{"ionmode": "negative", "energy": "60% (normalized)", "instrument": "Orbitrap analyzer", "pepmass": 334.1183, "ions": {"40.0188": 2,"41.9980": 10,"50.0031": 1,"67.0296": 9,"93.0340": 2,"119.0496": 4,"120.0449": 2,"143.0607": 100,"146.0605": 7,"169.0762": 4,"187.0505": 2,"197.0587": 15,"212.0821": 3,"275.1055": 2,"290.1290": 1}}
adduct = [M-H]-
formula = C19H17N3O3
smiles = CC(NC(=O)c1ccccc1C(=O)O)c1ccc(-n2ccnc2)cc1
